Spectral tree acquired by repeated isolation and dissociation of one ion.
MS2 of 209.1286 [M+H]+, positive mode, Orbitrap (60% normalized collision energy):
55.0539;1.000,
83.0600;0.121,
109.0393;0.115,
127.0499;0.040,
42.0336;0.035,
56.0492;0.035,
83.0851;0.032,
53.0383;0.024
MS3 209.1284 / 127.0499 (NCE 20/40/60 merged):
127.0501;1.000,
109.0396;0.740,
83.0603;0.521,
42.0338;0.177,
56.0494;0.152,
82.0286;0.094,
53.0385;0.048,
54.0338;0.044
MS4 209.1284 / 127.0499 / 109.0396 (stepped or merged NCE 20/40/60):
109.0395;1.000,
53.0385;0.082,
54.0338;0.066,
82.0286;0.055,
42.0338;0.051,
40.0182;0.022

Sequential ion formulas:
C11H17N2O2+, minus C6H10 gives C5H7N2O2+, minus H2O gives C5H5N2O+
Question: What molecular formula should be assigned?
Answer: C11H16N2O2
Question: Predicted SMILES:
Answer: c1c(C(=O)O)c(C2CCCCC2)nn1C
